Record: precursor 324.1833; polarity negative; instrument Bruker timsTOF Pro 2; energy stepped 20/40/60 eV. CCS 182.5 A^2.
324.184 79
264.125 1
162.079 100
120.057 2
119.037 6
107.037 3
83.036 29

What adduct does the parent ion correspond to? [M-H]-. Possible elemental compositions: C10H25ClFN9 (+0.1 ppm), C18H23N5O (+1.0 ppm), C14H28FNO6 (+1.6 ppm), C16H28N3O2P (-4.1 ppm), C10H24FN7O4 (+9.8 ppm); 22 CHNOPSFCl formulas within 10 ppm. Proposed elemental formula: C18H23N5O. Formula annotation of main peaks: 162.079 C7H8N5-. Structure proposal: Cc1nc2ncnn2c(NCc2ccccc2COC(C)C)c1C. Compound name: 5,6-dimethyl-N-({2-[(propan-2-yloxy)methyl]phenyl}methyl)-[1,2,4]triazolo[1,5-a]pyrimidin-7-amine.
